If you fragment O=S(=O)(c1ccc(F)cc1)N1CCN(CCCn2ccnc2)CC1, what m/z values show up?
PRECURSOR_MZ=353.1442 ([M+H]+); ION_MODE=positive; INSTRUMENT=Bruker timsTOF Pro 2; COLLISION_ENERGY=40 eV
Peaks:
Abundant (30-100%)	257.0767 285.1077
Less abundant (5-30%)	84.0816 97.0775
Low abundance (0-5%)	125.1083 126.1153
Ion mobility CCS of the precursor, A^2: 171.8
